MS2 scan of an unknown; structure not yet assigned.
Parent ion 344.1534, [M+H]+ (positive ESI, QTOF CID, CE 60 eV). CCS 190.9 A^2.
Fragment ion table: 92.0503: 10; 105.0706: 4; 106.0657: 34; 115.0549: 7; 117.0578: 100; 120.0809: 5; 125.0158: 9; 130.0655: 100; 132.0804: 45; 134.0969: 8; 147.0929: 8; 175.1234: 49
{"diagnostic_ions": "125.0158 = chlorobenzyl", "formula": "C19H22ClN3O", "groups": "amide, tertiary amine, benzene ring, pyridine, pyrrolidine, aryl chloride", "smiles": "CC(C(=O)NCc1ccc(Cl)cc1)N1CCC(c2cccnc2)C1"}
